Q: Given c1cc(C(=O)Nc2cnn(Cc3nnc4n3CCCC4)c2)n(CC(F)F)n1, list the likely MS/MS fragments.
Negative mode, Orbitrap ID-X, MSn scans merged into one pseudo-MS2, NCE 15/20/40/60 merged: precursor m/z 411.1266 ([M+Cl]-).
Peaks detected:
Product m/z | rel_int
----- | -----
375.150 | 1000
134.036 | 751
335.137 | 609
355.144 | 423
212.058 | 120
200.058 | 77
84.026 | 71
